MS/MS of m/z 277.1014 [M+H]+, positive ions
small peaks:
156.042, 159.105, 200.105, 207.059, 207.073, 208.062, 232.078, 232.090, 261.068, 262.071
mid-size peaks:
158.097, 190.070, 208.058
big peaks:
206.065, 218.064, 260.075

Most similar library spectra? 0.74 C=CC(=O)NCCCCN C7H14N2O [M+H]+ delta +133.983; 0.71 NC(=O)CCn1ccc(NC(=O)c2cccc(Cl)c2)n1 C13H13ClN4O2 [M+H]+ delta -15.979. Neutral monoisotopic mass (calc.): 276.0932. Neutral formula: C14H16N2O2S. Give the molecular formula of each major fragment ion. 261.068 C13H13N2O2S+; 260.075 C14H14NO2S+; 218.064 C12H12NOS+; 206.065 C11H12NOS+; 190.070 C11H12NS+. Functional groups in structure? amide, benzene ring, thiazole. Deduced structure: CCc1sc(=O)n(CCC(N)=O)c1-c1ccccc1. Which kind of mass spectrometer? Bruker timsTOF Pro 2. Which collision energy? 20 eV. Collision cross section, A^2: 159.6.
